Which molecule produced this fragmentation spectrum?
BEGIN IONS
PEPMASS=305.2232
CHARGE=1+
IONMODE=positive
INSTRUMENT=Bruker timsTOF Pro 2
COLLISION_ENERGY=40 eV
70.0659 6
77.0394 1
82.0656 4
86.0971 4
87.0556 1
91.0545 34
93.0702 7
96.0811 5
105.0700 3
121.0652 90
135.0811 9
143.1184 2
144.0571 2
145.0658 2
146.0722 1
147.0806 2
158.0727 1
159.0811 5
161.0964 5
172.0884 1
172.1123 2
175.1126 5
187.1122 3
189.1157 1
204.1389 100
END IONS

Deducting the [M+H]+ adduct from the precursor gives 305.2232 - 1.0073 = 304.2159 Da.
Considering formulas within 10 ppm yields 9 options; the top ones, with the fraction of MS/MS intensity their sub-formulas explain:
C11H28N8S +0.5 ppm, 9%
C18H28N2O2 +2.8 ppm, 100%
C13H29ClN6 +5.6 ppm, 83%
C11H25FN8O +7.8 ppm, 48%
C13H26F2N6 -9.1 ppm, 9%
Fragment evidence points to C18H28N2O2; deviation +2.8 ppm, 6 rings plus double bonds.
What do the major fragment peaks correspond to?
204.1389 C13H18NO+, loss of C5H11NO
175.1126 C12H15O+, loss of C6H14N2O
161.0964 C11H13O+, loss of C7H16N2O
159.0811 C11H11O+, loss of C7H18N2O
135.0811 C9H11O+, loss of C9H18N2O
121.0652 C8H9O+, loss of C10H20N2O
93.0702 C7H9+, loss of C11H20N2O2
91.0545 C7H7+, loss of C11H22N2O2; benzyl/tropylium
70.0659 C4H8N+, loss of C14H21NO2; pyrrolinium (proline/pyrrolidine immonium)
Give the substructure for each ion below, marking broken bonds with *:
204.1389 *CN1CCCC1Cc1ccccc1OC
175.1126 *CCCC(*)Cc1ccccc1OC
161.0964 *CCC(*)Cc1ccccc1OC
159.0811 *CCC(*)Cc1ccccc1OC
Pretty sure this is CCC(C)NC(=O)CN1CCCC1Cc1ccccc1OC - formula checks out as C18H28N2O2.
FYI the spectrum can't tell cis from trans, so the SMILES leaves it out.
